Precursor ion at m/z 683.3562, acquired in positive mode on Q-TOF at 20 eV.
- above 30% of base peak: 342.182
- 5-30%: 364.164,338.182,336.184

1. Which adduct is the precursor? [2M+H]+
2. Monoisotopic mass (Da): 341.1739
3. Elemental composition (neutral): C19H23N3O3
4. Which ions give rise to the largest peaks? 342.182 C19H24N3O3+
